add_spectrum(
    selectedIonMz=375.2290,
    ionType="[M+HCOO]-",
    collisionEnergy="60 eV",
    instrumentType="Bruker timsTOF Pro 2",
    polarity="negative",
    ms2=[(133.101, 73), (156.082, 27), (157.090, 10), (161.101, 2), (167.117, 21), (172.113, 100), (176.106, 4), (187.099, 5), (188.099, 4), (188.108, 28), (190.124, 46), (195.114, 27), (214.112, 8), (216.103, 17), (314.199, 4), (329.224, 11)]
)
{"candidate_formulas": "C20H30N2O2 (+0.2 ppm), C13H30N8S (-1.9 ppm), C15H31ClN6 (+2.8 ppm); 12 CHNOPSFCl formulas within 10 ppm", "formula": "C20H30N2O2", "fragments": "195.114 C10H15N2O2-; 190.124 C12H16NO-; 188.108 C12H14NO-; 172.113 C12H14N-; 133.101 C10H13-", "rdbe": "7", "smiles": "c1cc(C(C)(C)C)ccc1C(=O)NCC(=O)NC1CCC(C)CC1", "name": "2-[(4-tert-butylphenyl)formamido]-N-(4-methylcyclohexyl)acetamide"}
